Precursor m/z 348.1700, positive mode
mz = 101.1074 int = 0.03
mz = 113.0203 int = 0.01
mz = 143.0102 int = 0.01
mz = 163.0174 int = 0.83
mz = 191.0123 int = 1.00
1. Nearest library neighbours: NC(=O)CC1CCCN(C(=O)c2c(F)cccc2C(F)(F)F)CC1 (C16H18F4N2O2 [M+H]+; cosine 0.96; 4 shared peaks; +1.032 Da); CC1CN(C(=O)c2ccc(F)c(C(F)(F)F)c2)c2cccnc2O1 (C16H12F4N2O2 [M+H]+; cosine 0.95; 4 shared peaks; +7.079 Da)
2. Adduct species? [M+H]+
3. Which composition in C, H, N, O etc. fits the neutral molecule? C16H21F4N3O
4. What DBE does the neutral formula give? 6
5. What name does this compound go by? 4-fluoro-N-[2-(4-methylpiperazin-1-yl)propyl]-3-(trifluoromethyl)benzamide
6. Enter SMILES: c1cc(F)c(C(F)(F)F)cc1C(=O)NCC(C)N1CCN(C)CC1
7. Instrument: Bruker timsTOF Pro 2
8. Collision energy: 60 eV
9. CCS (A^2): 179.0
